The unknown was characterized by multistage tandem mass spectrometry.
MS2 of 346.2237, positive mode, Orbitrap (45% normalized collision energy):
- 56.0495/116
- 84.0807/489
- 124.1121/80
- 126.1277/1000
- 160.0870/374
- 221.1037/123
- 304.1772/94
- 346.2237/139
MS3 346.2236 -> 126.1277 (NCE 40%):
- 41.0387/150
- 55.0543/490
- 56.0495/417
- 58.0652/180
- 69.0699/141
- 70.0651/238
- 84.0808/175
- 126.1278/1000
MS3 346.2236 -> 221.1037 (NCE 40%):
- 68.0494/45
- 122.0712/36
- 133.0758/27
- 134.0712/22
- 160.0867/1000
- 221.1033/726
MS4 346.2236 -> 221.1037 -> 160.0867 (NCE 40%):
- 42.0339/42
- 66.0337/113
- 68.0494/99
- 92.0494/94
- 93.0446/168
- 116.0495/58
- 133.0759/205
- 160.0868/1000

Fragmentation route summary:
C18H28N5O2+ -(C10H12N4O2)-> C8H16N+
C18H28N5O2+ -(C8H15N)-> C10H13N4O2+ -(CH3NO2)-> C9H10N3+
{"adduct": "[M+H]+", "formula": "C18H27N5O2", "smiles": "Cc1cc(N2CC3OC(=O)N(C4CCN(C(C)C)CC4)C3C2)ncn1"}
